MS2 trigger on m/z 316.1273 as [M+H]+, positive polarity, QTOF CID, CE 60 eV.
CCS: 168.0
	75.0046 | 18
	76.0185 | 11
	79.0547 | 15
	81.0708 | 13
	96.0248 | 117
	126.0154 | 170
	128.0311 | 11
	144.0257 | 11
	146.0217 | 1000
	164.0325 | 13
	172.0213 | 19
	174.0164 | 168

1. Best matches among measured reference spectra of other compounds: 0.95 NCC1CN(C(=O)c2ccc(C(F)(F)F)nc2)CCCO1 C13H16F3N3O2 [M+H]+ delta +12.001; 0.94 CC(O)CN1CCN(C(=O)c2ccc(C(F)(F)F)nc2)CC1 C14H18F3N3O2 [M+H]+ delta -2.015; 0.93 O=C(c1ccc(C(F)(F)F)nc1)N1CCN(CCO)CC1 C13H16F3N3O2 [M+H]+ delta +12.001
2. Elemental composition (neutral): C14H16F3N3O2
3. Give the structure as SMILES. CC1CCC(C(N)=O)CN1C(=O)c1ccc(C(F)(F)F)nc1
